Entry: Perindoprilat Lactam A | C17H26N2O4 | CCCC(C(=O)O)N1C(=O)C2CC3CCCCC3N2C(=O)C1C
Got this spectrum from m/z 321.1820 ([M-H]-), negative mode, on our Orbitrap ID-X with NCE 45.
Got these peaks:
mz,intensity
41.998,3
68.050,3
124.040,22
126.092,4
154.086,6
178.123,5
192.102,4
206.118,100
206.153,3
221.128,17
221.165,8
259.180,6
277.191,6
